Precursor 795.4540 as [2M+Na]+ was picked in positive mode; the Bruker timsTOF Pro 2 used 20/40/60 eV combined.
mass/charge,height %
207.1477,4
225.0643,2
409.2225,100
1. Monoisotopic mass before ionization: 386.2318
2. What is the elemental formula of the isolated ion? C42H60N8NaO6+
3. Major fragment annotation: 207.1477 C10H20N2NaO+
4. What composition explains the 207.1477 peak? C10H20N2NaO+
5. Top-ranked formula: C21H30N4O3
6. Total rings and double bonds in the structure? 9
7. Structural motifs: amide, lactam, urea, benzene ring, piperidine
8. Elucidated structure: CC(C)C(=O)NCC1CCCN(C(=O)NC2CCN(c3ccccc3)C2=O)C1
